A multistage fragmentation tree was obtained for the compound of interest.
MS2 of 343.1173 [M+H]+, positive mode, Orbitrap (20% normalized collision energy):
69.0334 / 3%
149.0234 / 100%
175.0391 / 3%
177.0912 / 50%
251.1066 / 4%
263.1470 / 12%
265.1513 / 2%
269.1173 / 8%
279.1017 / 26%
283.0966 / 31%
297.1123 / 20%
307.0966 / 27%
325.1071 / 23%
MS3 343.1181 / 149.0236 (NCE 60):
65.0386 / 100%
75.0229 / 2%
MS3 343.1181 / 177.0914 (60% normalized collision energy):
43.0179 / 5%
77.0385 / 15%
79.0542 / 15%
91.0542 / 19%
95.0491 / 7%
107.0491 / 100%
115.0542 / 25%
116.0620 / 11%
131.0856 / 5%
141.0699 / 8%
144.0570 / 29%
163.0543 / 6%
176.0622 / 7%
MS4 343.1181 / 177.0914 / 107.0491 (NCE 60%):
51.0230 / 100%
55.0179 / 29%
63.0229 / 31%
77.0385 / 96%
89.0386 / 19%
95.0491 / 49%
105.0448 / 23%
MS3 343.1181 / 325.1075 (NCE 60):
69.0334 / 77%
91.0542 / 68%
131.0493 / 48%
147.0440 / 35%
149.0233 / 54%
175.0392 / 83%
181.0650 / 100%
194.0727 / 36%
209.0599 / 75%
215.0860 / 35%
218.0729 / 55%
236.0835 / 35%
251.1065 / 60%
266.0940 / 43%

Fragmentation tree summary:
C19H19O6+, minus C11H14O3 gives C8H5O3+
C19H19O6+, minus C8H6O4 gives C11H13O2+, minus C4H6O gives C7H7O+
C19H19O6+, minus H2O gives C19H17O5+
Question: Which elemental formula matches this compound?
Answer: C19H18O6
Question: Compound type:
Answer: Benzenoids / Tetralins
Question: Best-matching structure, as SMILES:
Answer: CC1CC(=O)C2=C(C1)C1OC1C1(O)C2C(=O)c2cccc(O)c2C1O
